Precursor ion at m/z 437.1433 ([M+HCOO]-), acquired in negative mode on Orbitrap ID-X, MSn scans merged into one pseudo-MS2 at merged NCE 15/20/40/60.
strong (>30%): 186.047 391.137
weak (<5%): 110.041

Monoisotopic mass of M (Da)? 392.1449. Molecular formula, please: C22H18F2N4O. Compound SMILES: N#Cc1cnc2ccc(F)cc2c1N1CCC(C(=O)Nc2ccc(F)cc2)CC1.
